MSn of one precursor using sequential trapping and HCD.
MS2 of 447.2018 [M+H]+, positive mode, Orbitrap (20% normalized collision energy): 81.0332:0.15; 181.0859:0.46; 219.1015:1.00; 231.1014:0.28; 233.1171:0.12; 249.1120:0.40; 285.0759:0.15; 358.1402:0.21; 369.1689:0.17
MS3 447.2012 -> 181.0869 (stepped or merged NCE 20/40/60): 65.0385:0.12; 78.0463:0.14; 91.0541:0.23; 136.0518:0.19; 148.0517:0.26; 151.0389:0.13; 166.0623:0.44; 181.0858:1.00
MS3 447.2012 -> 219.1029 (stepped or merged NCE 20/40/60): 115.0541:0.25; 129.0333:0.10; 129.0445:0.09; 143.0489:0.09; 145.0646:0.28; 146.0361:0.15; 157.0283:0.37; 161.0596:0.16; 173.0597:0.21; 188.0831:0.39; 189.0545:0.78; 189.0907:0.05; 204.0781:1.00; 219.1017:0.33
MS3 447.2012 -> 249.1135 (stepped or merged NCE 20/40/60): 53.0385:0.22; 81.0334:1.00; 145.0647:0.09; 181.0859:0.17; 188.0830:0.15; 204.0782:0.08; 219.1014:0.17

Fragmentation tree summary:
C24H31O8+ -(C14H18O5)-> C10H13O3+
C24H31O8+ -(C11H16O5)-> C13H15O3+
C24H31O8+ -(C10H14O4)-> C14H17O4+
1. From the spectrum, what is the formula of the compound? C24H30O8
2. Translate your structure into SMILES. COc1cc(C2OCC3C(c4cc(OC)c(OC)c(OC)c4)OCC23)cc(OC)c1OC
3. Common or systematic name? Yangambin
